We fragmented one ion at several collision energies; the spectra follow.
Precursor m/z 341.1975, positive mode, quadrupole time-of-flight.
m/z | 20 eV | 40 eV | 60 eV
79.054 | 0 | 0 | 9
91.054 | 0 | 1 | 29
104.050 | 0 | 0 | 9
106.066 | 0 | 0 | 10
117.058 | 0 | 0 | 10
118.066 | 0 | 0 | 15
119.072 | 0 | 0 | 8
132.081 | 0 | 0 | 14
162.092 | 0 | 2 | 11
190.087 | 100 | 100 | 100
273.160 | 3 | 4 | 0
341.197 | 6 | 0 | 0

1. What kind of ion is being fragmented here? [M+H]+
2. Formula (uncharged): C19H24N4O2
3. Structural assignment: n1cccn1CC1CCCN1C(=O)c1ccc(N2CCOCC2)cc1
